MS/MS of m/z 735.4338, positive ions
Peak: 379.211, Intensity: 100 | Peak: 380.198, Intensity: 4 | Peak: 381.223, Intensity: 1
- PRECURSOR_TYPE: [2M+Na]+
- Determine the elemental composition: C20H28N4O2
- Peak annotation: 379.211 C20H28N4NaO2+
- IHD? 9
- Instrument: Bruker timsTOF Pro 2
- Energy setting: 60 eV
- CCS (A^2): 277.0
